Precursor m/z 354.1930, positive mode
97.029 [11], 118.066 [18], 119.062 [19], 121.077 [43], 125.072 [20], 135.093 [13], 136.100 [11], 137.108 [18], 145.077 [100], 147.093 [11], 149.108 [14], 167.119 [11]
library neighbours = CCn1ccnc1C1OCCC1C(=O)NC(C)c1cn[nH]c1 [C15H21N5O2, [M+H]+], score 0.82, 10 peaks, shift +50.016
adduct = [M+H]+
formula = C19H23N5O2
fragments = 149.108 C9H13N2+, 145.077 C9H9N2+, 137.108 C8H13N2+, 135.093 C8H11N2+, 125.072 C6H9N2O+, 121.077 C7H9N2+, 119.062 C7H7N2+, 118.066 C8H8N+
groups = amide; benzene ring; imidazole
smiles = CCn1ccnc1C1OCCC1C(=O)NCc1nc2cc(C)ccc2[nH]1
instrument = Bruker timsTOF Pro 2
collision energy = 60 eV
ccs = 184.8
